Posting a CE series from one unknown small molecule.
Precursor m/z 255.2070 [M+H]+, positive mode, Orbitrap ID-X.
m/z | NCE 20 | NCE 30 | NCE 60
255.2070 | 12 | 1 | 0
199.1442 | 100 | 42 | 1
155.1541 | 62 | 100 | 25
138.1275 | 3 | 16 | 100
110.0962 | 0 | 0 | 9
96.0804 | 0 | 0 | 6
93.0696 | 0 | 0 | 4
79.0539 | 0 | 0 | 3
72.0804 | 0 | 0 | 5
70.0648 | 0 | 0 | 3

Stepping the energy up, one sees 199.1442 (C10H19N2O2+) lose its lead to 138.1275 (C9H16N+).
Product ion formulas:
199.1442 C10H19N2O2+, 155.1541 C9H19N2+, 138.1275 C9H16N+
Elemental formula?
C14H26N2O2
Annotation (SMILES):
CC(C)(C)OC(=O)N1CCCCC12CCCNC2
